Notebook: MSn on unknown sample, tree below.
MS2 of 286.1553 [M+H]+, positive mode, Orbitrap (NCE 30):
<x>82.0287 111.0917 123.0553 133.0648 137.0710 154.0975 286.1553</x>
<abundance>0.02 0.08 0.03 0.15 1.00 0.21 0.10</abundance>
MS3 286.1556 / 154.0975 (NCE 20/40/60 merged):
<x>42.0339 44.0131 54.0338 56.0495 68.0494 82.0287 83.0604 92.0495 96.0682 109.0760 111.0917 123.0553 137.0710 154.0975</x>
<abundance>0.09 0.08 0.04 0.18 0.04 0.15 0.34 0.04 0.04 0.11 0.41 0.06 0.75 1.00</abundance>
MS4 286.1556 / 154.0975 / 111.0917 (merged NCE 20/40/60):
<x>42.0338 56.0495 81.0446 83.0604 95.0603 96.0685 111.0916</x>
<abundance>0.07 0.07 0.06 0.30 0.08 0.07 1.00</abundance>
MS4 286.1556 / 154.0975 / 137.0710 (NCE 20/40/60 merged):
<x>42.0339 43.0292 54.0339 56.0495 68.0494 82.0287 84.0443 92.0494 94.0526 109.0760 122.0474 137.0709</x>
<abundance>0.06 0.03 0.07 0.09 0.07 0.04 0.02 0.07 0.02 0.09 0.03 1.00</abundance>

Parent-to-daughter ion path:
C16H20N3O2+, minus C9H8O gives C7H12N3O+, minus CHNO gives C6H11N2+
C16H20N3O2+, minus C9H8O gives C7H12N3O+, minus H3N gives C7H9N2O+
1. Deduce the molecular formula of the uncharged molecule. C16H19N3O2
2. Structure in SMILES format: CCc1nn(C)cc1C(=O)NC1c2ccccc2CC1O
